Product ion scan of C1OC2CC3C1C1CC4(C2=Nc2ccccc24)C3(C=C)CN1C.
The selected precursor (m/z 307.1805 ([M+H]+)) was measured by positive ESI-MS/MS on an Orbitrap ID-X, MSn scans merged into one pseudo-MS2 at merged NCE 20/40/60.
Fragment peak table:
Abundant, over 30% at m/z 307.180 [C20H23N2O+].
Less abundant, 5 to 30% at m/z 70.065	167.073 [C12H9N+]	180.081 [C13H10N+]	181.089 [C13H11N+]	220.112 [C16H14N+].
Low abundance, up to 5% at m/z 44.049 [C2H6N+]	166.065 [C12H8N+]	168.081 [C12H10N+]	176.062	204.081 [C15H10N+]	238.123 [C16H16NO+].
